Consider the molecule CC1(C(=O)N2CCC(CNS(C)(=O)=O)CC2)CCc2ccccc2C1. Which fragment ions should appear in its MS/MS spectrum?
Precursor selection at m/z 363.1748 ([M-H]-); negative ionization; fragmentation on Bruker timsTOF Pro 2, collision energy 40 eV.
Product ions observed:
[93.9957,100] CH4NO2S-, [188.1024,10], [191.0883,16], [363.1773,3] C19H27N2O3S-
Ion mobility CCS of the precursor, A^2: 216.0
